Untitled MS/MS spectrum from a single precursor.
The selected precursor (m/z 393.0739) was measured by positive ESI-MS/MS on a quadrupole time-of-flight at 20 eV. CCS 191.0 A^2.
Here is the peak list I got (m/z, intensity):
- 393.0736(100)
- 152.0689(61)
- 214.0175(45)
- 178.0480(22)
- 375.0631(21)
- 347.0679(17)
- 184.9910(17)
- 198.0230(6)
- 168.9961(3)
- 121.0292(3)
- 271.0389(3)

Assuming [M+H]+, subtracting the adduct gives 393.0739 - 1.0073 = 392.0666 Da for the neutral.
214 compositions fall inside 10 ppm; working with C15H15F3N2O5S (+3.2 ppm; RDBE 8).
Major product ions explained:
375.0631 C15H14F3N2O4S+, loss of water (H2O)
347.0679 C14H14F3N2O3S+, loss of formic acid (or H2O + CO) (CH2O2)
178.0480 C7H7F3NO+, loss of C8H9NO4S
152.0689 C6H9F3N+, loss of C9H7NO5S
Likely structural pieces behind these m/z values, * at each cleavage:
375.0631 *C(=O)c1ccc(S(=O)(=O)NCC(=O)N2CC=C(C(F)(F)F)CC2)cc1
347.0679 *c1ccc(S(=O)(=O)NCC(=O)N2CC=C(C(F)(F)F)CC2)cc1
178.0480 *C(=O)N1CC=C(C(F)(F)F)CC1
152.0689 *N1CC=C(C(F)(F)F)CC1
Confirmed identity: 4-({2-oxo-2-[4-(trifluoromethyl)-1,2,3,6-tetrahydropyridin-1-yl]ethyl}sulfamoyl)benzoic acid, C15H15F3N2O5S, O=C(O)c1ccc(S(=O)(=O)NCC(=O)N2CC=C(C(F)(F)F)CC2)cc1
